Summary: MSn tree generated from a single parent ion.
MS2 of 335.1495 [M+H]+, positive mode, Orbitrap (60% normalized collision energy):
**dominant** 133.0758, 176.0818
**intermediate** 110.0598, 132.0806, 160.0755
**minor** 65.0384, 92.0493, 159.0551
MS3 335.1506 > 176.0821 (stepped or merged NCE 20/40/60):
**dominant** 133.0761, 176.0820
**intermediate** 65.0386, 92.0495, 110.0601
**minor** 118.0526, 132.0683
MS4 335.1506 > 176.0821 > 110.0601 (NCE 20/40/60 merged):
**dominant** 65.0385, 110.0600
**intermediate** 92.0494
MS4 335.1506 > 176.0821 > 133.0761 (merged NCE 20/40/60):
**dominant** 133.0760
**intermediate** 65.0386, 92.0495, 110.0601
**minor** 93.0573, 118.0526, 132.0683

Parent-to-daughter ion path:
C19H19N4O2+ -(C10H9NO)-> C9H10N3O+ -(CHNO)-> C8H9N2+
MolecularFormula: C19H18N4O2. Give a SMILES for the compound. c12ccc(C)cn1c(C(=O)NC(C)c1ccc3c(c1)CC(=O)N3)cn2. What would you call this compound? 6-methyl-N-[1-(2-oxo-2,3-dihydro-1H-indol-5-yl)ethyl]imidazo[1,2-a]pyridine-3-carboxamide.
